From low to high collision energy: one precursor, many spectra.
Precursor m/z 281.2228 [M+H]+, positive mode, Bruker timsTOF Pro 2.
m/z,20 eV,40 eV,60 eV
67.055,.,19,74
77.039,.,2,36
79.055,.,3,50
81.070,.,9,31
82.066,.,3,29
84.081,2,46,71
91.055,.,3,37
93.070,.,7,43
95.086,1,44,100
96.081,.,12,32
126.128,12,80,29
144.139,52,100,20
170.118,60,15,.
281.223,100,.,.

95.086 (C7H11+) becomes the base peak at high energy, while 281.223 (C16H29N2O2+) holds that role at low energy.
FRAGMENTS	170.118 C9H16NO2+; 144.139 C8H18NO+; 126.128 C8H16N+; 96.081 C6H10N+; 95.086 C7H11+; 93.070 C7H9+; 91.055 C7H7+; 84.081 C5H10N+
FORMULA	C16H28N2O2
SMILES	CCC1(CO)CCN(C(=O)NCC2=CCCCC2)CC1
